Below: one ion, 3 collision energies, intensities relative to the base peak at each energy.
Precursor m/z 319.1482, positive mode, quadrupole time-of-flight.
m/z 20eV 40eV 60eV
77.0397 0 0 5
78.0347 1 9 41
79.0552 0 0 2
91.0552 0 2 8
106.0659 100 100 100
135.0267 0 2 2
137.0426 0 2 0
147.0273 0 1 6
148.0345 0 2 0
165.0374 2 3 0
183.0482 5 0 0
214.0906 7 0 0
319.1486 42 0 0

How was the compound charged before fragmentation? [M+H]+. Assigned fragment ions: 106.0659 C7H8N+; 78.0347 C5H4N+. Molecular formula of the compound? C17H22N2O2S. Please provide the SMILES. c1cccc(C(C)C)c1S(=O)(=O)N(C)C(C)c1ccccn1.
